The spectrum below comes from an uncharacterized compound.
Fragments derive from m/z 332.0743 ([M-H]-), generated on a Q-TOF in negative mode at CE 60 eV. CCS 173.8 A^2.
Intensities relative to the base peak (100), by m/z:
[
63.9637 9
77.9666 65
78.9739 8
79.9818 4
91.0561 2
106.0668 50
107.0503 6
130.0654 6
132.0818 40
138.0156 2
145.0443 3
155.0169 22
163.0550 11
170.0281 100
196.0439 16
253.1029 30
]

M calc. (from [M-H]-): 332.0743 + 1.0073 = 333.0816 Da
77 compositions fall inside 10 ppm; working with C12H19N3O4S2 (-0.4 ppm; RDBE 5).
Subformula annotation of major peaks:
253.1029 C12H17N2O2S-, loss of HNO2S
196.0439 C9H10NO2S-, loss of C3H8N2O2S
170.0281 C7H8NO2S-, loss of C5H10N2O2S
155.0169 C7H7O2S-, loss of C5H11N3O2S
77.9666 NO2S-, loss of C12H18N2O2S
For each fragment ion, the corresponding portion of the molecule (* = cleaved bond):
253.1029 *N1CCC(NS(=O)(=O)c2ccc(C)cc2)CC1
170.0281 *NS(=O)(=O)c1ccc(C)cc1
155.0169 *S(=O)(=O)c1ccc(C)cc1
77.9666 *S(N)(=O)=O
Conclusion: 4-(4-methylbenzenesulfonamido)piperidine-1-sulfonamide, C12H19N3O4S2, Cc1ccc(S(=O)(=O)NC2CCN(S(N)(=O)=O)CC2)cc1.
